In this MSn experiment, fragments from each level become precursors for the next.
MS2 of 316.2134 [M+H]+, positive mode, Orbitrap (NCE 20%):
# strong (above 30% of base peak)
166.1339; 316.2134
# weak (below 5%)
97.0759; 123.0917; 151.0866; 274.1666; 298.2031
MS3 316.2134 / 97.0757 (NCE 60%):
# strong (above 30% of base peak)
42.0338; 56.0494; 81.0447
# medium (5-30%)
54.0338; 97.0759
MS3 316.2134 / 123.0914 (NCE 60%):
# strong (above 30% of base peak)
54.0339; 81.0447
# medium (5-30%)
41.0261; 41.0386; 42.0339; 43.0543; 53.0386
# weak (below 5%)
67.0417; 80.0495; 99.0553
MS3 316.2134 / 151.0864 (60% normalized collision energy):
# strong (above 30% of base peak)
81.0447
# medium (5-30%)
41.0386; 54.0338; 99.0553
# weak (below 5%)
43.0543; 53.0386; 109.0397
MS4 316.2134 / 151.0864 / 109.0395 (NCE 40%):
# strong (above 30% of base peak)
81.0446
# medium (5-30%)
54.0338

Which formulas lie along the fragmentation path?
C17H26N5O+, minus C12H17N3O gives C5H9N2+
C17H26N5O+, minus C10H15N3O gives C7H11N2+
C17H26N5O+, minus C9H15N3 gives C8H11N2O+, minus C3H6 gives C5H5N2O+
Q: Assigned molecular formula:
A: C17H25N5O
Q: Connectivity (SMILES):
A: CC(C)n1ccc(CC(=O)N2CCCC(c3ccnn3C)C2)n1
